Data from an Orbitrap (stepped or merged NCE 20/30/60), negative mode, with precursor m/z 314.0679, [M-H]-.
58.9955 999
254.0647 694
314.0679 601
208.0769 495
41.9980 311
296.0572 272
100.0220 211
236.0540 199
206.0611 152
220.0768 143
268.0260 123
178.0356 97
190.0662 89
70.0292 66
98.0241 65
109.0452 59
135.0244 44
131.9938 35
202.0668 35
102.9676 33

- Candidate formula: C14H18FNO2S2
- Fragment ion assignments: 296.0572 C14H15FNOS2-; 268.0260 C12H11FNOS2-; 254.0647 C12H13FNO2S-; 236.0540 C12H11FNOS-; 220.0768 C12H11FNO2-; 100.0220 C4H6NS-; 58.9955 C2H3S-; 41.9980 CNO-
- Neutral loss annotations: H2O (water) to 296.0572
- Is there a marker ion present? 41.9980 = cyanate
- Identify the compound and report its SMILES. O=C(Cc1ccc(F)cc1)NCC1(O)CSCCSC1
